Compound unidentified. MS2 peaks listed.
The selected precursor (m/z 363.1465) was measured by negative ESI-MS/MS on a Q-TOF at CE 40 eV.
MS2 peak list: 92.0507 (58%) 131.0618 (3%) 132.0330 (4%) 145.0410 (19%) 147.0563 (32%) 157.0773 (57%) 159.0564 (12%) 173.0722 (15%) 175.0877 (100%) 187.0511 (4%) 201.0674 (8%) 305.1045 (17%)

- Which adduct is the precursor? [M-H]-
- What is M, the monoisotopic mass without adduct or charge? 364.1535
- Elemental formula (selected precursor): C20H19N4O3-
- Peak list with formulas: 305.1045 C17H13N4O2-; 175.0877 C10H11N2O-; 173.0722 C10H9N2O-; 159.0564 C9H7N2O-; 157.0773 C10H9N2-; 147.0563 C8H7N2O-; 145.0410 C8H5N2O-; 92.0507 C6H6N-
- The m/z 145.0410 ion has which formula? C8H5N2O-
- Neutral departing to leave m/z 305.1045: C3H6O
- Best-fit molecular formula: C20H20N4O3
- Equivalents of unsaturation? 13
- Does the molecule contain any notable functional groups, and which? amide; benzene ring; imidazole
- Name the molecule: N-cyclopropyl-2-[2-(3-methyl-2-oxo-2,3-dihydro-1H-1,3-benzodiazol-1-yl)acetamido]benzamide
- Give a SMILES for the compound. Cn1c(=O)n(CC(=O)Nc2ccccc2C(=O)NC2CC2)c2ccccc21
